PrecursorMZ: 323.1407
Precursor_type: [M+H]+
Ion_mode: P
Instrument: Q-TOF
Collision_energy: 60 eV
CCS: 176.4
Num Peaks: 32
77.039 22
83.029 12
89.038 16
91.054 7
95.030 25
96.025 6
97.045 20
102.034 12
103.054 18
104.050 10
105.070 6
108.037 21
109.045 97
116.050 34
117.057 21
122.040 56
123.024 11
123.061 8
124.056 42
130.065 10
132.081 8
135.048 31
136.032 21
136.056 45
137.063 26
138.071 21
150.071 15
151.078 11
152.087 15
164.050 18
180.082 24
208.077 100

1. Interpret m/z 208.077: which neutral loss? C5H9NO2
2. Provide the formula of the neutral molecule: C16H19FN2O4
3. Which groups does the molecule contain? carboxylic acid, amide, aniline nitrogen, benzene ring, morpholine, pyrrolidine, aryl fluoride
4. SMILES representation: O=C(O)C1CCCN1C(=O)c1ccc(N2CCOCC2)c(F)c1
